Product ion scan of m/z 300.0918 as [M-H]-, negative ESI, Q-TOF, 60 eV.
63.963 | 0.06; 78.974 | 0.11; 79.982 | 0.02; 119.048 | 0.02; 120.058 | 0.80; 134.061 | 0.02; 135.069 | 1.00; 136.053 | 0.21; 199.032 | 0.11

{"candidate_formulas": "C13H19NO5S (+2.3 ppm), C11H21F2NO2S2 (+3.0 ppm), C8H20ClN5O3S (+5.1 ppm), C10H17F2NO7 (+5.9 ppm); 36 CHNOPSFCl formulas within 10 ppm", "formula": "C13H19NO5S", "precursor_ion": "C13H18NO5S-", "fragments": "199.032 C8H9NO3S-, 120.058 C8H8O-, 78.974 HNO2S-, 63.963 O2S-", "smiles": "COc1cc(C)c(S(=O)(=O)NC(C)(C)C(=O)O)cc1C"}
